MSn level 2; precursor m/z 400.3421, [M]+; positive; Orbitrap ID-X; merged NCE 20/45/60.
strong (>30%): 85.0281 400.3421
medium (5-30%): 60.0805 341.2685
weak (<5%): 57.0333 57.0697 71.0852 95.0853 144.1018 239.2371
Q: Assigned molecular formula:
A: C23H46NO4+
Q: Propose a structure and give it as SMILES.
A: CCCCCCCCCCCCCCCC(=O)OC(CC(=O)O)C[N+](C)(C)C
Q: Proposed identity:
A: Palmitoylcarnitine
Q: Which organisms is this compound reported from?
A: Homo sapiens
